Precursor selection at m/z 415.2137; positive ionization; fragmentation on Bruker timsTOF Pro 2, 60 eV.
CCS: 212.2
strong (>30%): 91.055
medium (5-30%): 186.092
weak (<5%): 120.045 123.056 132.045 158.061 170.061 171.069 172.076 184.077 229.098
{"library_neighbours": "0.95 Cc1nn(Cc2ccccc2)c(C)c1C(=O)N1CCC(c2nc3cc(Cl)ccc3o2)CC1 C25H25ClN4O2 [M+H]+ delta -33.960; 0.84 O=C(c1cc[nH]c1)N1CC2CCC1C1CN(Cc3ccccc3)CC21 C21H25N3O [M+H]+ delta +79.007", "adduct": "[M+H]+", "neutral_mass": "414.2056", "candidate_formulas": "C13H29F2N8O3P (-1.0 ppm), C25H26N4O2 (+2.0 ppm), C23H25F3N4 (+7.9 ppm); 100 CHNOPSFCl formulas within 10 ppm", "formula": "C25H26N4O2", "fragments": "186.092 C12H12NO+, 170.061 C11H8NO+, 91.055 C7H7+", "smiles": "c1ccc2oc(C3CCN(C(=O)c4c(C)nn(Cc5ccccc5)c4C)CC3)nc2c1", "name": "2-[1-(1-benzyl-3,5-dimethyl-1H-pyrazole-4-carbonyl)piperidin-4-yl]-1,3-benzoxazole"}
